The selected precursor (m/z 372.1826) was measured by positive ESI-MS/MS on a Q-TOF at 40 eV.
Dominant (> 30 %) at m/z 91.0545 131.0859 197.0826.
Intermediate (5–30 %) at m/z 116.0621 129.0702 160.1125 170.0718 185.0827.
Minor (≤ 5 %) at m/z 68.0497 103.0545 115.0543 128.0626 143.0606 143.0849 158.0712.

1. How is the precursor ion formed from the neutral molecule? [M+H]+
2. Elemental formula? C22H21N5O
3. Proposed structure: N#Cc1cnn(-c2ccccc2)c1NC(=O)CN1CCC1Cc1ccccc1
